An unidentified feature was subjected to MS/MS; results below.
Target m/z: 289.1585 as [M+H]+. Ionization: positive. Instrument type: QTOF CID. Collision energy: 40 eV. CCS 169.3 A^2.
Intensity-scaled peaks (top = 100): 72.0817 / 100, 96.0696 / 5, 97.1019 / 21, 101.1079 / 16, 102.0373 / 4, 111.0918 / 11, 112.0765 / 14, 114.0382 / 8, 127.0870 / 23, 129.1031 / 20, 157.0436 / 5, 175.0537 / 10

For [M+H]+ the neutral molecule weighs 289.1585 - 1.0073 = 288.1512.
For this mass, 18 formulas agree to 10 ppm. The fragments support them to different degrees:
C11H18F2N6O +0.7 ppm, 93%
C13H24N2O3S +1.6 ppm, 100%
C13H21FN2O4 +9.3 ppm, 93%
Checked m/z 114.0382 again - fits C5H8NS+ under C13H24N2O3S, nothing fits under C11H18F2N6O.
We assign C13H24N2O3S, which fits the MS/MS peaks best (+1.6 ppm; RDBE = 3).
Annotated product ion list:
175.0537 C6H11N2O2S+, loss of C7H14O
129.1031 C6H13N2O+, loss of C7H12O2S
127.0870 C6H11N2O+, loss of C7H14O2S
114.0382 C5H8NS+, loss of C8H17NO3
112.0765 C6H10NO+, loss of C7H15NO2S
111.0918 C6H11N2+, loss of C7H14O3S
101.1079 C5H13N2+, loss of C8H12O3S
97.1019 C7H13+, loss of C6H12N2O3S
72.0817 C4H10N+, loss of C9H15NO3S; valine immonium
Substructures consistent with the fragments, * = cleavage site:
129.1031 *NC1C(=O)NCC1(C)C
127.0870 *NC1C(=O)NCC1(C)C
112.0765 *C1C(=O)NCC1(C)C
97.1019 *CC1CCCCC1
Spectrum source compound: CC1(C)CNC(=O)C1NS(=O)(=O)CC1CCCCC1, C13H24N2O3S.
